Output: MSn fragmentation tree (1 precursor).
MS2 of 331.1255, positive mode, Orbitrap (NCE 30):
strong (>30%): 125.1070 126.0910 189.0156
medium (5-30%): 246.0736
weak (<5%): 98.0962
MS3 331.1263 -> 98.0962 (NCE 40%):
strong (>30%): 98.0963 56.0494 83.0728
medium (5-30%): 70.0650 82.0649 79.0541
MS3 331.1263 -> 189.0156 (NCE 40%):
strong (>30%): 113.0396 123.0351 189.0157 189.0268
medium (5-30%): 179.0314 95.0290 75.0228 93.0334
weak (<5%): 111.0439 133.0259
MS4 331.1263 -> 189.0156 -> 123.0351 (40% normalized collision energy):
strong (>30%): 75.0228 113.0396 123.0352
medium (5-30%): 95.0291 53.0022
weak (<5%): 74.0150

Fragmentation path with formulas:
C15H18F3N2O3+ -(C9H6F3NO3)-> C6H12N+
C15H18F3N2O3+ -(C7H14N2O)-> C8H4F3O2+
Q: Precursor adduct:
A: [M+H]+
Q: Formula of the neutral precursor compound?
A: C15H17F3N2O3
Q: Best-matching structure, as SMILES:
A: c1(C(=O)NC(C)CN2CCCC2=O)ccc(OC(F)(F)F)cc1
